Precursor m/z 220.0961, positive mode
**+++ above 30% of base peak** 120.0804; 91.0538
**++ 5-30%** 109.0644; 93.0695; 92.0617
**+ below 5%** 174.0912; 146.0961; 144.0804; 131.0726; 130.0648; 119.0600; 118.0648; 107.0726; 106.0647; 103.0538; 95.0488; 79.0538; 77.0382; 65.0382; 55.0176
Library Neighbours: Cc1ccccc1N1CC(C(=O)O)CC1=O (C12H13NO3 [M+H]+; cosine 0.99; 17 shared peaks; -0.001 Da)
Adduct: [M+H]+
Formula: C12H13NO3
Rdbe: 7
Smiles: Cc1cccc(N2CC(C(=O)O)CC2=O)c1
Instrument: Orbitrap ID-X
Collision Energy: NCE 60%
